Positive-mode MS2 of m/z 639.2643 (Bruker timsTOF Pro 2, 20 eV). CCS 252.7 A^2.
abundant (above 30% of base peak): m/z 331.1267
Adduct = [2M+Na]+
Neutral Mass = 308.1372
Formula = C15H20N2O5
Fragments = 331.1267 C15H20N2NaO5+
